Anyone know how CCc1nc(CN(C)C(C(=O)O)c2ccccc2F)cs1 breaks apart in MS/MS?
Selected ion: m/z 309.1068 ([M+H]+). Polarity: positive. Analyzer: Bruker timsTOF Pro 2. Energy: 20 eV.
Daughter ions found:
STRONG [>30%]: 126.038
MEDIUM [5-30%]: 157.080; 263.102; 309.107
WEAK [<5%]: 138.072
